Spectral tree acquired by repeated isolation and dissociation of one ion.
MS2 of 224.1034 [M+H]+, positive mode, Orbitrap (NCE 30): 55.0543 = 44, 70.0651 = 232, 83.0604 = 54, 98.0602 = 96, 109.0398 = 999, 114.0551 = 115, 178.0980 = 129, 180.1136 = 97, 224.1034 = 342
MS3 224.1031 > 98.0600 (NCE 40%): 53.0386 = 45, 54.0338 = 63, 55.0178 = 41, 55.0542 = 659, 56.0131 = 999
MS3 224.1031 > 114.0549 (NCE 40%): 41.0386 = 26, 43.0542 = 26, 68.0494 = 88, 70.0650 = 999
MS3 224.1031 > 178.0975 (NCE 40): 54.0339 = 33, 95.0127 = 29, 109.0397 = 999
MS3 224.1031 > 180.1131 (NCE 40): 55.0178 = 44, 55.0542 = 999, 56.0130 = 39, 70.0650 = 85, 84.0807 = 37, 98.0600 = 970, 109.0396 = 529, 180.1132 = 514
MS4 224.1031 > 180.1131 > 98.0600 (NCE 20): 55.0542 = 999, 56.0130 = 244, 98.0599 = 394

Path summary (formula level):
C10H14N3O3+ -(C5H6N2O2)-> C5H8NO+
C10H14N3O3+ -(C5H6N2O)-> C5H8NO2+
C10H14N3O3+ -(CH2O2)-> C9H12N3O+
C10H14N3O3+ -(CO2)-> C9H14N3O+ -(C4H6N2)-> C5H8NO+
FORMULA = C10H13N3O3
SMILES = c1(C(=O)N2CCCC2C(=O)O)ccnn1C
